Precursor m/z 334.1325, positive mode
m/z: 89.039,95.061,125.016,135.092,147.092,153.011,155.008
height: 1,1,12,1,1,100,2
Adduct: [M+H]+
Neutral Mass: 333.1244
Formula: C17H20ClN3O2
Groups: amide, alcohol, benzene ring, pyrrolidine, pyrazole, aryl chloride
Smiles: c1cc(C)cc(Cl)c1C(=O)N1CC(CO)C(c2cnn(C)c2)C1
Name: [(3S,4R)-1-(2-chloro-4-methylbenzoyl)-4-(1-methyl-1H-pyrazol-4-yl)pyrrolidin-3-yl]methanol
Instrument: Bruker timsTOF Pro 2
Collision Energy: 40 eV
Ccs: 179.5
